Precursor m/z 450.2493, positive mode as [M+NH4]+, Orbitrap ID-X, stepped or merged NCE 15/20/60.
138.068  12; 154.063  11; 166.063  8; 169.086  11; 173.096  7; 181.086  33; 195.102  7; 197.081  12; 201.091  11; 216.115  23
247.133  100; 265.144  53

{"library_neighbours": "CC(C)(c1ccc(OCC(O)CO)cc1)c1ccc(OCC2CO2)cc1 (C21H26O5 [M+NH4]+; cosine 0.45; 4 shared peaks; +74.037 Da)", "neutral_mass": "432.2148", "formula": "C24H32O7", "fragments": "265.144 C15H21O4+; 247.133 C15H19O3+; 181.086 C10H13O3+", "class": "Furanoid lignans / Tetrahydrofuran lignans", "np_class": "Shikimates and Phenylpropanoids; Lignans; Furanoid lignans", "smiles": "COc1cc(C2OC(c3cc(OC)c(OC)c(OC)c3)C(C)C2C)cc(OC)c1OC", "name": "(2R,3R,4R,5R)-3,4-dimethyl-2,5-bis(3,4,5-trimethoxyphenyl)oxolane", "reported_from": "Virola surinamensis, Piper solmsianum, Beilschmiedia tsangii, Licaria aurea"}
